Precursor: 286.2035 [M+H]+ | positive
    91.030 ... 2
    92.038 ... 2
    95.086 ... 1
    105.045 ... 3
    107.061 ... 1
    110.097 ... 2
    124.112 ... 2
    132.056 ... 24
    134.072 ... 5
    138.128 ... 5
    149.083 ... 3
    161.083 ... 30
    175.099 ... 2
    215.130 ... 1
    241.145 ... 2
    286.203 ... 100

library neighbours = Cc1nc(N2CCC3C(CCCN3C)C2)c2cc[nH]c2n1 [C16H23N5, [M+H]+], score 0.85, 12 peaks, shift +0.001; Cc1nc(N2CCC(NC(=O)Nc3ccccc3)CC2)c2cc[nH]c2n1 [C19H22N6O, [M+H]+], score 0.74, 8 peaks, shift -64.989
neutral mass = 285.1953
formula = C16H23N5
fragments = 161.083 C8H9N4+; 149.083 C7H9N4+; 138.128 C9H16N+; 134.072 C7H8N3+; 132.056 C7H6N3+
name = 7-methyl-2-{2-methyl-7H-pyrrolo[2,3-d]pyrimidin-4-yl}-2,7-diazaspiro[4.5]decane
smiles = c12nc(C)nc(N3CCC4(CCCN(C)C4)C3)c1cc[nH]2
instrument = Bruker timsTOF Pro 2
collision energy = 20/40/60 eV combined
ccs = 170.9
